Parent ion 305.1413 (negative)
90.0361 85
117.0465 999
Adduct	[M-H]-
Neutral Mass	306.1481
Formula	C18H18N4O
Fragments	117.0465 C7H5N2-; 90.0361 C6H4N-
Groups	amide, aniline nitrogen, benzene ring, pyrrolidine, pyrazole
Smiles	[nH]1nc2ccccc2c1C(=O)Nc1ccccc1N1CCCC1
Instrument	Bruker timsTOF Pro 2
Collision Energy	60 eV
Ccs	176.4
